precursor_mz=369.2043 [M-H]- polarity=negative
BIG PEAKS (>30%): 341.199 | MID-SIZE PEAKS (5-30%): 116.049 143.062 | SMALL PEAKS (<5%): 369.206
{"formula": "C19H26N6O2", "fragments": "143.062 C9H7N2-", "groups": "tertiary amine, urea, benzene ring, piperazine", "name": "N-(1-benzyl-1H-1,2,3-triazol-4-yl)-4-[(oxolan-3-yl)methyl]piperazine-1-carboxamide", "smiles": "O=C(Nc1cn(Cc2ccccc2)nn1)N1CCN(CC2CCOC2)CC1", "instrument": "Bruker timsTOF Pro 2", "collision_energy": "stepped 20/40/60 eV", "ccs": "208.8"}
